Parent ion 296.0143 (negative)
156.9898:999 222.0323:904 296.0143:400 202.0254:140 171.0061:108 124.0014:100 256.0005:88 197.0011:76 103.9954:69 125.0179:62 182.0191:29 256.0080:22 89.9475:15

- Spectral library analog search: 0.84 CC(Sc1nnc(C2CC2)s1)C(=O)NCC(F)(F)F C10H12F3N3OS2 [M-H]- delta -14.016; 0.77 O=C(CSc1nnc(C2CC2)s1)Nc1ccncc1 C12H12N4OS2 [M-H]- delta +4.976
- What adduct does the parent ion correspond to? [M-H]-
- Formula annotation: C9H10F3N3OS2
- Candidate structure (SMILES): O=C(CSc1nnc(C2CC2)s1)NCC(F)(F)F
- MS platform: Bruker timsTOF Pro 2
- Which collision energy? 20 eV
- Collision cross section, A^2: 160.9
